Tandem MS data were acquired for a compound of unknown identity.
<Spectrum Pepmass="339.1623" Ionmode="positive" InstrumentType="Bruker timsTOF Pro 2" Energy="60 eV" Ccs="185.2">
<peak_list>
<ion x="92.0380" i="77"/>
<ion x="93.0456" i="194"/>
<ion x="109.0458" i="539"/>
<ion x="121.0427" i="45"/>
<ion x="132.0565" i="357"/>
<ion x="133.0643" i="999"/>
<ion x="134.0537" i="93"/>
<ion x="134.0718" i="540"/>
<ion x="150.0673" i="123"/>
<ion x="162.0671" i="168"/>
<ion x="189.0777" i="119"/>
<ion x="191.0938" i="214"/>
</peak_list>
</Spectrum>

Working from [M+H]+: M = 339.1623 - 1.0073 = 338.1550 Da.
Taking C19H19FN4O from the 48 candidates at 10 ppm (+2.2 ppm error, RDBE 12).
MS2 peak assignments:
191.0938 C9H11N4O+, loss of C10H9F
189.0777 C9H9N4O+, loss of C10H11F
162.0671 C8H8N3O+, loss of C11H12FN
134.0718 C7H8N3+, loss of C12H12FNO
134.0537 C9H7F+, loss of C10H13N4O
109.0458 C7H6F+, loss of C12H14N4O; fluorobenzyl
Cleaved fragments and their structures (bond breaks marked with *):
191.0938 *N(C)C(=O)c1cnc2[nH]c(C)nc2c1
189.0777 *N(C)C(=O)c1cnc2[nH]c(C)nc2c1
162.0671 *C(=O)c1cnc2[nH]c(C)nc2c1
134.0718 *c1cnc2[nH]c(C)nc2c1
Our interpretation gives N-[cyclopropyl(4-fluorophenyl)methyl]-N,2-dimethyl-3H-imidazo[4,5-b]pyridine-6-carboxamide (C19H19FN4O): Cc1nc2cc(C(=O)N(C)C(c3ccc(F)cc3)C3CC3)cnc2[nH]1
